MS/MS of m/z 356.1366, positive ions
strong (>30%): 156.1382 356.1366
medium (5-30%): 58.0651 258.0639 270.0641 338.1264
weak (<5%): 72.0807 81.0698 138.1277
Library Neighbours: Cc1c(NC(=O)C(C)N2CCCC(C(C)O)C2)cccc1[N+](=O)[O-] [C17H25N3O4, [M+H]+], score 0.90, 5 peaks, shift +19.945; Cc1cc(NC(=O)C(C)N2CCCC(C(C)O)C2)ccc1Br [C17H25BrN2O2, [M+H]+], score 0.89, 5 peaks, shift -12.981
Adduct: [M+H]+
Neutral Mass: 355.1299
Formula: C16H22ClN3O4
Precursor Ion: C16H23ClN3O4+
Neutral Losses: H2O (water) to 338.1264
Smiles: CC(C(=O)Nc1cc([N+](=O)[O-])ccc1Cl)N(C)CC1CCCC1O
Instrument: Orbitrap ID-X
Collision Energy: 20% (normalized)
